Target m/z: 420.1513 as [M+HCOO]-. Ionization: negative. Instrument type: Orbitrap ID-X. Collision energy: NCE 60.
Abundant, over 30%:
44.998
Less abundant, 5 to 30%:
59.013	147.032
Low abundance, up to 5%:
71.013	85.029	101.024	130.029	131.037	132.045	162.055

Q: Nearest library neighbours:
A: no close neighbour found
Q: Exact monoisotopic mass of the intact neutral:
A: 375.1529
Q: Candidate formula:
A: C16H25NO9
Q: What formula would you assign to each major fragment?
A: 71.013 C3H3O2-; 59.013 C2H3O2-; 44.998 CHO2-
Q: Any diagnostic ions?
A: 59.013 = acetate or sugar cross-ring ion
Q: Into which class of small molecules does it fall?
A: Organooxygen compounds
Q: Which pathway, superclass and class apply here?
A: Amino acids and Peptides / Amino acid glycosides
Q: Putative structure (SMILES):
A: COC1CC(OC2OC(CO)C(O)C(O)C2O)C(=CC#N)C(O)C1OC
Q: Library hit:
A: Simmondsin
Q: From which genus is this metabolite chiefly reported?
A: Simmondsia
